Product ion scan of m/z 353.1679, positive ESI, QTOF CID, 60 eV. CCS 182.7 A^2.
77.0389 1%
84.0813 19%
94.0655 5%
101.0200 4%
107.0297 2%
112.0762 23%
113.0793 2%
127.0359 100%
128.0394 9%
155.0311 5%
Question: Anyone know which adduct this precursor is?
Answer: [M+H]+
Question: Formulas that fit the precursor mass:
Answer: C18H22F2N2O3 (+2.2 ppm), C20H29ClOS (-6.1 ppm), C16H21F5N2O (+9.1 ppm); 57 CHNOPSFCl formulas within 10 ppm
Question: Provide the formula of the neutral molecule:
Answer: C18H22F2N2O3
Question: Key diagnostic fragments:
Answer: 84.0813 = tetrahydropyridinium (piperidine type)
Question: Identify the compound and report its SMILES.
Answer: CCCC(=O)N1CCC(C(=O)NC2COc3cc(F)cc(F)c32)CC1
